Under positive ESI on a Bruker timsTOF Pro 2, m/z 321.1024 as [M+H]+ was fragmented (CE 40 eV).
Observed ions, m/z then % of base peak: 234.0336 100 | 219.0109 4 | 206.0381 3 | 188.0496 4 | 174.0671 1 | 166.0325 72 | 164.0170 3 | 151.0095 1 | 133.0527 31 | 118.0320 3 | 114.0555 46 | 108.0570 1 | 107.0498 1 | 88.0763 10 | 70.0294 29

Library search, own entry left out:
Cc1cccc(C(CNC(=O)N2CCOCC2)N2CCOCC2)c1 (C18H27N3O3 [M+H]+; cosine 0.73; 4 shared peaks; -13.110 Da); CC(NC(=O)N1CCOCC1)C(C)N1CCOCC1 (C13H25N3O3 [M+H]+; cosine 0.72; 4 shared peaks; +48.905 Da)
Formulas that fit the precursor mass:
C16H17ClF4 (-1.1 ppm), C14H16N4O3S (+2.5 ppm), C12H18F2N4S2 (+3.2 ppm), C10H20F3N2O2PS (+5.0 ppm), C11H17F5N2OS (-9.5 ppm); 72 CHNOPSFCl formulas within 10 ppm
Formula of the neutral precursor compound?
C14H16N4O3S
Candidate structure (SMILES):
COc1cccc(-c2nsc(NC(=O)N3CCOCC3)n2)c1
Name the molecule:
N-[3-(3-methoxyphenyl)-1,2,4-thiadiazol-5-yl]morpholine-4-carboxamide
